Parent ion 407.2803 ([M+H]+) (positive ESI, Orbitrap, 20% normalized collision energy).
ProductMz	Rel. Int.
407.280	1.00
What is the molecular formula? C25H34N4O. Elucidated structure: CC(C)N1CCN(CC#CCOC2CCN(c3ccnc4ccccc34)CC2)CC1.
